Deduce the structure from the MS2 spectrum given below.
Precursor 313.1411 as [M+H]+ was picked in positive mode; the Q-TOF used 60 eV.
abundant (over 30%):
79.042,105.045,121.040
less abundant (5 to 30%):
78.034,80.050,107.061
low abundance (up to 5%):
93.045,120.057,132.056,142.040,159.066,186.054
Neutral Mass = 312.1335
Formula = C15H16N6O2
Rdbe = 11
Groups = pyridine
Name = 4-(5-{1-[(3-ethyloxetan-3-yl)methyl]-1H-1,2,3-triazol-4-yl}-1,2,4-oxadiazol-3-yl)pyridine
Smiles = c1cc(-c2noc(-c3cn(CC4(CC)COC4)nn3)n2)ccn1
